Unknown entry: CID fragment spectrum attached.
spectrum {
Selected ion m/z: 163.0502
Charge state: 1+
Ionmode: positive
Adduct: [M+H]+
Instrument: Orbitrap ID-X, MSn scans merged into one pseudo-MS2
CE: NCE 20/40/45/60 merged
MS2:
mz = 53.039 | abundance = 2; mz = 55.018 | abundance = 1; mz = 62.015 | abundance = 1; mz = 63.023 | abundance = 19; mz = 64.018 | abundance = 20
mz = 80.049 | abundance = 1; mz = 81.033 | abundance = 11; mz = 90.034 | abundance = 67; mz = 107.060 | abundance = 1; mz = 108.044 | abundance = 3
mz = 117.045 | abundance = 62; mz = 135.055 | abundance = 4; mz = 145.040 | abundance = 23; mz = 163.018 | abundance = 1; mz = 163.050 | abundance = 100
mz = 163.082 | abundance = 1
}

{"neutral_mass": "162.0429", "precursor_ion": "C8H7N2O2+", "neutral_losses": "H2O (water) to 145.040; CO (carbon monoxide) to 135.055; CH2O2 (formic acid (or H2O + CO)) to 117.045", "formula": "C8H6N2O2", "groups": "carboxylic acid, benzene ring, pyrazole", "smiles": "O=C(O)c1cccc2cn[nH]c12", "name": "1H-Indazole-7-carboxylic acid"}
